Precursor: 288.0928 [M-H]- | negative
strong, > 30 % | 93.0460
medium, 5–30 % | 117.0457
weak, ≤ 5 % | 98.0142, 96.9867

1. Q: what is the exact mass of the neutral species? 289.0997
2. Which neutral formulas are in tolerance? C13H15N5OS (+1.2 ppm), C12H17ClFN3O2 (+2.6 ppm), C8H10F3N9 (-3.6 ppm), C11H22Cl2FNO2 (-3.8 ppm), C9H17F2NO7 (+9.6 ppm); 34 CHNOPSFCl formulas within 10 ppm
3. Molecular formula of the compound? C13H15N5OS
4. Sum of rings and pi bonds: 9
5. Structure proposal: Cc1cc(C(=O)NC2CCc3nc(N)sc3C2)cnn1
6. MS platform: Bruker timsTOF Pro 2
7. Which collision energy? 60 eV
8. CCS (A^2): 172.8
